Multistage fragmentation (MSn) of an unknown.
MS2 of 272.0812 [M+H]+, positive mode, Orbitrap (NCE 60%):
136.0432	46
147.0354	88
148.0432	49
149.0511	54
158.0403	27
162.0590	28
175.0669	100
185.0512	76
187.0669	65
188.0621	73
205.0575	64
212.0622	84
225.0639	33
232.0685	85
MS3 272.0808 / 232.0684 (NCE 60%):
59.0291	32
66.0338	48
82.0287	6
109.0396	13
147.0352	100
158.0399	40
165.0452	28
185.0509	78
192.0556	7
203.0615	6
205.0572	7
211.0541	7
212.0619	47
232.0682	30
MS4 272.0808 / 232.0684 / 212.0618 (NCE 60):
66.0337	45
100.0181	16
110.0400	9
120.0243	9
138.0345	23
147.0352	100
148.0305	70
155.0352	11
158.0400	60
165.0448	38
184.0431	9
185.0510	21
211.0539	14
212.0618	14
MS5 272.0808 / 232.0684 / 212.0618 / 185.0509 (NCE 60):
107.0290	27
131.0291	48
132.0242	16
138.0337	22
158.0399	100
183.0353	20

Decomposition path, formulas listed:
C12H10F4N3+, minus F2H2 gives C12H8F2N3+, minus FH gives C12H7FN3+, minus CHN gives C11H6FN2+
Composition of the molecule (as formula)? C12H9F4N3
Inferred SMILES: Fc1ccc2ncnc(NC3CC3C(F)(F)F)c2c1
